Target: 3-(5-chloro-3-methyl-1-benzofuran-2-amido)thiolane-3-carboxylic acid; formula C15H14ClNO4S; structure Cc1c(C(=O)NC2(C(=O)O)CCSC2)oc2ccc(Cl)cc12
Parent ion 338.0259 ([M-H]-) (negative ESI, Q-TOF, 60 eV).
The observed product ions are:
(101.0396 45) "C8H5-",(129.0350 17) "C9H5O-",(137.0166 100) "C8H6Cl-",(165.0115 84) "C9H6ClO-",(205.0406 2)
CCS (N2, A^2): 182.5
